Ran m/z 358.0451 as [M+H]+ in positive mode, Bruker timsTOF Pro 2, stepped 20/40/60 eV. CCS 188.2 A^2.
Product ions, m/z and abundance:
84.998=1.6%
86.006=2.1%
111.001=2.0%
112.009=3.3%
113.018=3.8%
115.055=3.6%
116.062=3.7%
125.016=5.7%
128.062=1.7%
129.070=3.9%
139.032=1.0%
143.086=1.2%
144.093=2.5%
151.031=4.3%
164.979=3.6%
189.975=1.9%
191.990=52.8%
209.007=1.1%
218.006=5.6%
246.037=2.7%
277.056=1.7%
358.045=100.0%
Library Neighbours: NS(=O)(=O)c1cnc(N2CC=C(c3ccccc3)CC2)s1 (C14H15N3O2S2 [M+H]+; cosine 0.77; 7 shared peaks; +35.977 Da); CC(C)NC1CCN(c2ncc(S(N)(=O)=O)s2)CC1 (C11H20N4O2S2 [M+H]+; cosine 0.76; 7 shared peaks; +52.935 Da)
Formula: C14H16ClN3O2S2
Fragments: 164.979 C3H5N2O2S2+; 151.031 C9H8Cl+; 129.070 C10H9+; 125.016 C7H6Cl+; 116.062 C9H8+; 115.055 C9H7+; 112.009 C4H4N2S+
Diagnostic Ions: 125.016 = chlorobenzyl
Smiles: NS(=O)(=O)c1cnc(N2CCC(c3ccc(Cl)cc3)CC2)s1
